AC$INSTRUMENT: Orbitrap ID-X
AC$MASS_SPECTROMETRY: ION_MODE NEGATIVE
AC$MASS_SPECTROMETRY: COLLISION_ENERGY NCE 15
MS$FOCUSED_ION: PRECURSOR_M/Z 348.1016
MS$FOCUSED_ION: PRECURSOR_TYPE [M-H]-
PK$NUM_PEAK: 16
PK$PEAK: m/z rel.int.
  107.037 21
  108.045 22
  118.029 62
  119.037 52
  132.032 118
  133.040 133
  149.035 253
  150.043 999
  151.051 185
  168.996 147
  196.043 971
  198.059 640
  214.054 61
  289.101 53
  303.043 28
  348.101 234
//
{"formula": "C16H19N3O4S", "smiles": "CN(C)Cc1ccc(S(=O)(=O)n2ccc(C=CC(=O)NO)c2)cc1", "name": "Resminostat"}
